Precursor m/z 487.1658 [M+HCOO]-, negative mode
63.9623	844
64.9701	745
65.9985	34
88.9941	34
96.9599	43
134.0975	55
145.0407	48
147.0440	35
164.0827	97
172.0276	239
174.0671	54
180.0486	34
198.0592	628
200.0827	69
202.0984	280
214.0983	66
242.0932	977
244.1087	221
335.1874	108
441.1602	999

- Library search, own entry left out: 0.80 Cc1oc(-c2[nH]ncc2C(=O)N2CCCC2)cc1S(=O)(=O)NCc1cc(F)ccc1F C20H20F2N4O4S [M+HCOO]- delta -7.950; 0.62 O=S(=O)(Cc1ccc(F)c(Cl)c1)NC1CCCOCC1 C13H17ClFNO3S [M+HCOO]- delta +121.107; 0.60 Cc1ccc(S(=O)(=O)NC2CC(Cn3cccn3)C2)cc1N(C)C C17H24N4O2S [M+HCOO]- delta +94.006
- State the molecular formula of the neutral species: C22H26N4O4S
- What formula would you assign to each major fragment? 441.1602 C22H25N4O4S-, 244.1087 C13H14N3O2-, 242.0932 C13H12N3O2-, 202.0984 C11H12N3O-, 198.0592 C9H12NO2S-, 164.0827 C8H10N3O-, 64.9701 HO2S-, 63.9623 O2S-
- Record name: 2-METHYL-N-(3-PHENYLPROPYL)-5-[4-(PYRROLIDINE-1-CARBONYL)-1H-PYRAZOL-5-YL]FURAN-3-SULFONAMIDE
- Assigned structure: S(=O)(=O)(NCCCc1ccccc1)c1cc(-c2[nH]ncc2C(=O)N2CCCC2)oc1C
- MS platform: Orbitrap ID-X, MSn scans merged into one pseudo-MS2
- CE: NCE 15/20/40/60 merged
